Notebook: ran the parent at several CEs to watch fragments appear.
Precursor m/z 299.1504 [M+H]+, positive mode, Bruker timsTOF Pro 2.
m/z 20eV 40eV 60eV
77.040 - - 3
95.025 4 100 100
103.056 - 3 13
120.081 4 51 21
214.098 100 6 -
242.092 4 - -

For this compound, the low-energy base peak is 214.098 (C12H12N3O+) and the high-energy base peak is 95.025 (C4H3N2O+).
Fragments: 214.098 C12H12N3O+; 120.081 C8H10N+; 103.056 C8H7+; 95.025 C4H3N2O+
Formula: C16H18N4O2
Smiles: O=C(NC(Cc1ccccc1)C(=O)NC1CC1)c1cc[nH]n1
Name: N-cyclopropyl-3-phenyl-2-[(1H-pyrazol-3-yl)formamido]propanamide
